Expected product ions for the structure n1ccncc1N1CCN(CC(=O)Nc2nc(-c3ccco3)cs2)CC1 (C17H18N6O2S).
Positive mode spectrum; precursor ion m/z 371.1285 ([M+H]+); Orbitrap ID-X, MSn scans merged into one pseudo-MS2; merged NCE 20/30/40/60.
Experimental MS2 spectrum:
79.029:60 82.065:119 97.040:167 122.071:245 148.087:358 162.090:79 177.113:999 371.128:122
